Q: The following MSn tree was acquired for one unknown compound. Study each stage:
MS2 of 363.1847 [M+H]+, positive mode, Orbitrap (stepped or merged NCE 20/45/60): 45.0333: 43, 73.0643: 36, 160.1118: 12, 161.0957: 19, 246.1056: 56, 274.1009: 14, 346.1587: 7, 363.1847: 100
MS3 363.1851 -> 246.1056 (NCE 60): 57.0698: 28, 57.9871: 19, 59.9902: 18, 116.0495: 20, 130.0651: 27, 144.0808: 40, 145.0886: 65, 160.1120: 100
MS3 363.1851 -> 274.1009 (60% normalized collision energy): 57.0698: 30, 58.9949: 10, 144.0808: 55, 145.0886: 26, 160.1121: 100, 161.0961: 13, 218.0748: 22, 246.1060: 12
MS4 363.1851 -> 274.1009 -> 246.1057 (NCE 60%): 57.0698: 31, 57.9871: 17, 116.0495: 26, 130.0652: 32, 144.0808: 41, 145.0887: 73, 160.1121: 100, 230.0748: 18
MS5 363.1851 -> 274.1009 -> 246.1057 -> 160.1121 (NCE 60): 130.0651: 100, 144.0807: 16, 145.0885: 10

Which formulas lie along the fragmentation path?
C18H27N4O2S+ -(C5H11NO2)-> C13H16N3S+
C18H27N4O2S+ -(C4H11NO)-> C14H16N3OS+ -(CO)-> C13H16N3S+
Question: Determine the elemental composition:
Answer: C18H26N4O2S
Question: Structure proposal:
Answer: COCCCn1c(SCC(N)=O)nnc1-c1ccc(C(C)(C)C)cc1
